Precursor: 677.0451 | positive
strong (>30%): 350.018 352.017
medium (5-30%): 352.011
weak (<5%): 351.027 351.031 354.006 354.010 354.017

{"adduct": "[2M+Na]+", "neutral_mass": "327.0290", "formula": "C12H11Cl2N5O2", "fragments": "350.018 C12H11Cl2N5NaO2+", "instrument": "Bruker timsTOF Pro 2", "collision_energy": "40 eV", "ccs": "249.0"}
